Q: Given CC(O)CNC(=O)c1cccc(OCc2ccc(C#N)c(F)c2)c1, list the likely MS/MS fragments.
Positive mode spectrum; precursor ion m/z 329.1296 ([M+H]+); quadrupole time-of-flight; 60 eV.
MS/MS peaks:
177.058 5 C13H7N+
171.061 6 C12H8F+
170.053 7 C12H7F+
151.055 15
134.041 100 C8H5FN+
120.021 5 C7H4O2+
107.030 21 C7H4F+
92.026 31 C6H4O+
